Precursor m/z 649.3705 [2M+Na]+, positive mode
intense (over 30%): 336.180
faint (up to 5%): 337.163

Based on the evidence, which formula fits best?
C17H23N5O
Main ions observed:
336.180 C17H23N5NaO+
Which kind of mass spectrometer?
Bruker timsTOF Pro 2
Which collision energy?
20 eV
CCS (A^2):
257.0
